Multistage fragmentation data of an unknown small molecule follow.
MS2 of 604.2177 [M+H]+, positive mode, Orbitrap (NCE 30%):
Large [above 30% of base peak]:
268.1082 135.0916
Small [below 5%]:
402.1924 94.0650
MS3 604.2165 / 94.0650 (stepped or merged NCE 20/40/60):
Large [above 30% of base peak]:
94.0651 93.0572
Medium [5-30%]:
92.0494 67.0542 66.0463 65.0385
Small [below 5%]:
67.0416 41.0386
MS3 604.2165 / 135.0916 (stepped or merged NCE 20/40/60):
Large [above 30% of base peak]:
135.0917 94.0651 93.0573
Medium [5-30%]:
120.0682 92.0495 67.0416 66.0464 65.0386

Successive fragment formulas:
C32H29F3N5O4+, minus C26H21F3N4O4 gives C6H8N+
C32H29F3N5O4+, minus C24H18F3N3O4 gives C8H11N2+
Question: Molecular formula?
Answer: C32H28F3N5O4
Question: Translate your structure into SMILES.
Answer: CCOc1ccc(-n2c(C(C)N(Cc3cccnc3)C(=O)Cc3ccc(OC(F)(F)F)cc3)nc3ncccc3c2=O)cc1
